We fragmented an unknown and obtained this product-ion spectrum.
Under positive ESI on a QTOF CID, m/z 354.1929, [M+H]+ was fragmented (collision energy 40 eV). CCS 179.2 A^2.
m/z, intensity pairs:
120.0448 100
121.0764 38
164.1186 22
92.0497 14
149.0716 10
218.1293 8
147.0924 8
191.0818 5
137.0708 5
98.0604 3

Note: [M+H]+ assumed; M = 354.1929 - 1.0073 = 353.1856 Da.
Formula: C19H23N5O2, +1.3 ppm, RDBE 11 (one of 34 candidates at 10 ppm).
Main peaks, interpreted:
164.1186 C9H14N3+, loss of C10H10N2O2
149.0716 C8H9N2O+, loss of C11H15N3O
121.0764 C7H9N2+, loss of C12H15N3O2
120.0448 C7H6NO+, loss of C12H18N4O
92.0497 C6H6N+, loss of C13H18N4O2
Structural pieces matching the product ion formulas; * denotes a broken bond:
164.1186 *N1CCN(c2ccccn2)CC1
149.0716 *CNC(=O)c1ccc(C)nc1
120.0448 *C(=O)c1ccc(C)nc1
92.0497 *c1ccc(C)nc1
These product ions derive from Cc1ccc(C(=O)NCCC(=O)N2CCN(c3ccccn3)CC2)cn1, molecular formula C19H23N5O2.
